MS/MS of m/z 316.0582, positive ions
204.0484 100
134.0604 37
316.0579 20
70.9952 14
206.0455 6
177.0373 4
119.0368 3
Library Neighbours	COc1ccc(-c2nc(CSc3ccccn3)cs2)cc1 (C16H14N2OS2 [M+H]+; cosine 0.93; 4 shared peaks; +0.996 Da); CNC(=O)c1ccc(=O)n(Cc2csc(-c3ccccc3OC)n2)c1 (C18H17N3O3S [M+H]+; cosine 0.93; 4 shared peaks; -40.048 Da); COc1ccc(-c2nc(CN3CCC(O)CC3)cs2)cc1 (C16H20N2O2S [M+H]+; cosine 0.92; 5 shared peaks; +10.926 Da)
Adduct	[M+H]+
Candidate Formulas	C10H8F3N7S (-1.5 ppm), C12H6FN7O3 (-2.2 ppm), C15H13N3OS2 (+2.9 ppm), C11H13N3O6S (-5.0 ppm), C17H14ClNOS (+7.8 ppm); 73 CHNOPSFCl formulas within 10 ppm
Formula	C15H13N3OS2
Smiles	COc1ccc(-c2nc(CSc3cnccn3)cs2)cc1
Instrument	Bruker timsTOF Pro 2
Collision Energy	20/40/60 eV combined
Ccs	168.8
